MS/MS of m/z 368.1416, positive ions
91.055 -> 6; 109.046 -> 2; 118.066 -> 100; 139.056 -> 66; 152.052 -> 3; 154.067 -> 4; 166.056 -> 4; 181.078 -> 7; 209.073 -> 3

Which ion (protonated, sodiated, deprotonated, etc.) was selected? [M+H]+
Predicted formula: C20H18FN3O3
Candidate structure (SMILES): COc1ccc(Cc2noc(C3Cc4ccccc4N3C(C)=O)n2)c(F)c1
Which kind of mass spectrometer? Bruker timsTOF Pro 2
Which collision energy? 40 eV
CCS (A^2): 183.9
